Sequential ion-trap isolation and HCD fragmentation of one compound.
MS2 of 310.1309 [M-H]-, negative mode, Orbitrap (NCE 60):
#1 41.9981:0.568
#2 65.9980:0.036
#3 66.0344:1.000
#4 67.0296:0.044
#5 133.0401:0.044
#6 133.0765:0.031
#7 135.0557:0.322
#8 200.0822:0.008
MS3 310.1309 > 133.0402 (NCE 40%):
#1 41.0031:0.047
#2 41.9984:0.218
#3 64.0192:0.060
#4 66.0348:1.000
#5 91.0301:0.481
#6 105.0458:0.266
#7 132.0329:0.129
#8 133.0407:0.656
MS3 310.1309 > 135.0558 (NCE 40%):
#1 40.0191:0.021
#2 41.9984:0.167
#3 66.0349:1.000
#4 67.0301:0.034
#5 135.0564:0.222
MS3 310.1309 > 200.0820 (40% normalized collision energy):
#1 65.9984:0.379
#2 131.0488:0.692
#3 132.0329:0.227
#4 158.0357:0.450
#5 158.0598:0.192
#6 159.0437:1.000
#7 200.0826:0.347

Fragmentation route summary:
C16H16N5O2- -(C9H11N3O)-> C7H5N2O-
C16H16N5O2- -(C9H9N3O)-> C7H7N2O-
Q: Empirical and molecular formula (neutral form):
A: C16H17N5O2
Q: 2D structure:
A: c1(=O)cc(C(=O)Nc2cnc(CC3CC3)nc2)nc(C2CC2)[nH]1
